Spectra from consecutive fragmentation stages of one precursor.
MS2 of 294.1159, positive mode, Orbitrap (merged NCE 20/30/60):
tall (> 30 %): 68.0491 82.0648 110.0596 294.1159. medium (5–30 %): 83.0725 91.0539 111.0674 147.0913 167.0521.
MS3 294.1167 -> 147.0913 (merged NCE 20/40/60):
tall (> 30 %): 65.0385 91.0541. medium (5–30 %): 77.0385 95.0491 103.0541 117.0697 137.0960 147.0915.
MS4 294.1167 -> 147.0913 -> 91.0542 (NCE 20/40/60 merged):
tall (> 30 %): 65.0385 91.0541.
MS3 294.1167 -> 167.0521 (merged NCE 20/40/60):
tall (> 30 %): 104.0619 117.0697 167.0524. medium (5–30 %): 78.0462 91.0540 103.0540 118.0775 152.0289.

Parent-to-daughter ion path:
C15H20NO3S+ -(C6H9NO2)-> C9H11OS+
Question: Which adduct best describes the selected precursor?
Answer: [M+H]+
Question: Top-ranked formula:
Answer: C15H19NO3S
Question: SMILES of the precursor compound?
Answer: Cc1noc(C)c1CS(=O)(=O)c1ccc(C(C)C)cc1
